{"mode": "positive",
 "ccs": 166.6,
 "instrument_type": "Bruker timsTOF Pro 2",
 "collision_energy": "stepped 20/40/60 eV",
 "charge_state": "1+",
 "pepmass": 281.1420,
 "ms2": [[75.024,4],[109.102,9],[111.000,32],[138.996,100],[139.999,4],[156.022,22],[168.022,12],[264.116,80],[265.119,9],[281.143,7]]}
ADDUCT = [M+H]+
FORMULA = C15H21ClN2O
SMILES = NC1(CNC(=O)c2ccccc2Cl)CCCCCC1
